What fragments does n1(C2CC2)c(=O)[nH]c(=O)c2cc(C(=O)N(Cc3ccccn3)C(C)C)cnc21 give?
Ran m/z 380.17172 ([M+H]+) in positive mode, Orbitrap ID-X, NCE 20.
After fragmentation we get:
low, 0-5%: 320.11417	232.07187
mid, 5-30%: 338.12488	149.10733	177.10236
high, 30-100%: 380.17148	230.05624
